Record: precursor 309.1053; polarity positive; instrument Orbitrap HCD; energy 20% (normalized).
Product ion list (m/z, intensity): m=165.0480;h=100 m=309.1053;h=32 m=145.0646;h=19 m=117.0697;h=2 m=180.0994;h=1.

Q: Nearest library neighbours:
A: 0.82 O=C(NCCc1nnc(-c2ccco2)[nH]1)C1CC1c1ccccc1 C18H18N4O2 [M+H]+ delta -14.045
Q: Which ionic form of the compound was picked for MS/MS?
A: [M+H]+
Q: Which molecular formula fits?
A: C18H16N2OS
Q: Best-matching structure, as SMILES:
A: C(=O)(Nc1nc2ccc(C)cc2s1)C1CC1c1ccccc1
